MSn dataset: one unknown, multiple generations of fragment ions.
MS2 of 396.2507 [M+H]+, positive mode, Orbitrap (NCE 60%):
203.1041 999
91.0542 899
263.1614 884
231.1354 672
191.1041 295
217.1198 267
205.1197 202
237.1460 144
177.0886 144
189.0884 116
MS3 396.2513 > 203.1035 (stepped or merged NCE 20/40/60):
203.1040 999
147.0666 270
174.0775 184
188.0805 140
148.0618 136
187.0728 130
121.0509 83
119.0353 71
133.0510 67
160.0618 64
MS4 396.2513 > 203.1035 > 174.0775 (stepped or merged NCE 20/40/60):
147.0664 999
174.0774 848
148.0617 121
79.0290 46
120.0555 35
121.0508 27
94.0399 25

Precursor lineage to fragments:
C21H30N7O+ -(C12H19NO)-> C9H11N6+ -(CH3N)-> C8H8N5+
Based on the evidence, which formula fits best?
C21H29N7O
Annotation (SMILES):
COCCCNc1nc(N2CCN(Cc3ccccc3)CC2)nc2c1cnn2C
